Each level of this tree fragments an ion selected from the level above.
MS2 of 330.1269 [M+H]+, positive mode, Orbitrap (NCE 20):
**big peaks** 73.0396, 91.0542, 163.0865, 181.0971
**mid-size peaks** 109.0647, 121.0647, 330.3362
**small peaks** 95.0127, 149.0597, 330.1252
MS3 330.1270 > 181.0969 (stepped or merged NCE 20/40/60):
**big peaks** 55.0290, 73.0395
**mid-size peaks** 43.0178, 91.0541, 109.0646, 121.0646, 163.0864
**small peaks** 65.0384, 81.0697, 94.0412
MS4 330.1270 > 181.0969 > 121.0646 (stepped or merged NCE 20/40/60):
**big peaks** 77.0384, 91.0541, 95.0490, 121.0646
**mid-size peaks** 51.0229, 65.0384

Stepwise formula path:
C17H20N3O2S+ -(C8H7NS)-> C9H13N2O2+ -(CH4N2O)-> C8H9O+
{"formula": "C17H19N3O2S", "smiles": "Cc1cccc(OCC(=O)NNC(=S)NCc2ccccc2)c1", "name": "2-{[(3-methylphenyl)oxy]acetyl}-N-(phenylmethyl)hydrazinecarbothioamide"}
